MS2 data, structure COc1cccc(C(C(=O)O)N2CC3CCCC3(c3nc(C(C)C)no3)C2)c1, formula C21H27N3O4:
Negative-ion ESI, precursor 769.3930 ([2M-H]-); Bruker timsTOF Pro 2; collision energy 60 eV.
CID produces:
# MAJOR (30-100%)
297.149,340.203 [C20H26N3O2-]
# MODERATE (5-30%)
135.058 [C7H7N2O-],163.087 [C9H11N2O-],228.140 [C15H18NO-],231.114,296.139 [C17H18N3O2-]
# MINOR (0-5%)
242.119 [C15H16NO2-]
